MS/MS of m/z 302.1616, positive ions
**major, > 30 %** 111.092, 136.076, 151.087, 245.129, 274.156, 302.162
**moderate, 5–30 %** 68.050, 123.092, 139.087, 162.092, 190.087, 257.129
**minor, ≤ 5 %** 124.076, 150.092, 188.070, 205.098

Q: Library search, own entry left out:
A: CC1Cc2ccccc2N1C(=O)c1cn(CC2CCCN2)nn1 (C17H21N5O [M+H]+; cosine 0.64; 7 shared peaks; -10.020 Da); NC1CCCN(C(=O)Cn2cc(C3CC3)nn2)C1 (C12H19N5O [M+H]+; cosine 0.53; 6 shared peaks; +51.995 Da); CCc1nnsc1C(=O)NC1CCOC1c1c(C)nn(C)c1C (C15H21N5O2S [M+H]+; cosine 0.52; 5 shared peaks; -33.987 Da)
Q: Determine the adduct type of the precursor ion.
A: [M+H]+
Q: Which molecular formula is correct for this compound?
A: C15H19N5O2
Q: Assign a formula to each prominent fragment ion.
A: 162.092 C10H12NO+, 136.076 C8H10NO+, 68.050 C4H6N+
Q: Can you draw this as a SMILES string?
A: COc1ccccc1N1CCC(n2cc(CCN)nn2)C1=O
Q: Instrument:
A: Bruker timsTOF Pro 2
Q: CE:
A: 20 eV
Q: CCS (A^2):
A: 175.0
